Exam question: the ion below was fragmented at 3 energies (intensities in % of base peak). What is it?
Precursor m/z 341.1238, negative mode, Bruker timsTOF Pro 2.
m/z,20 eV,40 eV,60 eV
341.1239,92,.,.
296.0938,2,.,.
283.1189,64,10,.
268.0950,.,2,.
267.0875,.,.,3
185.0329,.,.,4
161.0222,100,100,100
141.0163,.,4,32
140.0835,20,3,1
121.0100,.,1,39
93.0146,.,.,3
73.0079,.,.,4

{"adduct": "[M-H]-", "fragments": "283.1189 C15H15N4O2-, 161.0222 C7H4F3O-, 141.0163 C7H3F2O-, 121.0100 C7H2FO-", "formula": "C15H17F3N4O2", "smiles": "CC(C)c1nc(NC(=O)COc2ccc(C(F)(F)F)cc2)n(C)n1"}
